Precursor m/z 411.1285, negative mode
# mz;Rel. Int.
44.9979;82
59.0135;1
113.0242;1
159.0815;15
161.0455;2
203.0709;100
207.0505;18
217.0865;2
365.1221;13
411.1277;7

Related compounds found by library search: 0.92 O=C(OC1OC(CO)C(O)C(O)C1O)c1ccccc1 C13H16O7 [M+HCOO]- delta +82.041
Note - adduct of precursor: [M+HCOO]-
Possible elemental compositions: C12H23N4O7P (-0.4 ppm), C22H20ClFN2 (+1.1 ppm), C12H18ClF3N8 (+2.2 ppm), C18H22O8 (-3.2 ppm), C10H24ClFN4O7 (-4.0 ppm); 52 CHNOPSFCl formulas within 5 ppm
Molecular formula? C18H22O8
Give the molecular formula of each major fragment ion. 365.1221 C18H21O8-, 207.0505 C7H11O7-, 203.0709 C12H11O3-, 159.0815 C11H11O-, 44.9979 CHO2-
Parent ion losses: CH2O2 (formic acid from the adduct) to 365.1221
Enter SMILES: C=C(C)C1Cc2cc(C(=O)OC3OC(CO)C(O)C(O)C3O)ccc2O1
Which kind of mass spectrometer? Orbitrap ID-X
Collision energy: NCE 15/20/60 merged
